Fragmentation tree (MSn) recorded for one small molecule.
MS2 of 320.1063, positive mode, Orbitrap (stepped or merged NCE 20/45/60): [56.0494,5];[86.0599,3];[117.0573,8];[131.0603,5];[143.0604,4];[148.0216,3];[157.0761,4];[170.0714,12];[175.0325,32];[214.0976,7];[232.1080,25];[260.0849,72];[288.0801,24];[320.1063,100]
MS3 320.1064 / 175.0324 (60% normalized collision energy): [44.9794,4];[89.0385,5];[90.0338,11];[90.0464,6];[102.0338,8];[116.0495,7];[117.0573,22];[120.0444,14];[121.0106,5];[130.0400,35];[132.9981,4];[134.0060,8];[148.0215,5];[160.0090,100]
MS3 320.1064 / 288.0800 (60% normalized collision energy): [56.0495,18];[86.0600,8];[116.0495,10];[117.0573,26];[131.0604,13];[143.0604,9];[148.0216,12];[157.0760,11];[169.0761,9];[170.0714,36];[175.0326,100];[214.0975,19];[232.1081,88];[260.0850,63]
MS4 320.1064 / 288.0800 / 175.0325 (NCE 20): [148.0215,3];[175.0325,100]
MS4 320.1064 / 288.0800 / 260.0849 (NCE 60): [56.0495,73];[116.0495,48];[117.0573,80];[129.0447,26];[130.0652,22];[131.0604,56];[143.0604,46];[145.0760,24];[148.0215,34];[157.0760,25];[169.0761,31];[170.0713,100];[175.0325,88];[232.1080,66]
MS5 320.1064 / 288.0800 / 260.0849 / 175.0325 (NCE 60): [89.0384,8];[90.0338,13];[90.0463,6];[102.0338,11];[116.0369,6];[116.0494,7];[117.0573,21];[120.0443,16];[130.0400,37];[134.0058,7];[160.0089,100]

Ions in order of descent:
C15H18N3O3S+, minus C6H11NO3 gives C9H7N2S+
C15H18N3O3S+, minus CH4O gives C14H14N3O2S+, minus C5H7NO2 gives C9H7N2S+
C15H18N3O3S+, minus CH4O gives C14H14N3O2S+, minus CO gives C13H14N3OS+, minus C4H7NO gives C9H7N2S+
Ion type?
[M+H]+
Formula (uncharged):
C15H17N3O3S
Proposed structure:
COC(=O)CSc1nc(N2CCOCC2)c2ccccc2n1
